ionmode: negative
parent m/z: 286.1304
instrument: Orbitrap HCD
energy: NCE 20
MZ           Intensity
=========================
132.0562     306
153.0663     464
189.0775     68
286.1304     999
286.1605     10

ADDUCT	[M-H]-
FORMULA	C14H17N5O2
FRAGMENTS	189.0775 C9H9N4O-, 153.0663 C7H9N2O2-, 132.0562 C7H6N3-
GROUPS	amide; secondary amine; benzene ring; pyrrolidine; pyrazole
SMILES	O=C(CNC(=O)C1CCCN1)Nc1ccc2cn[nH]c2c1
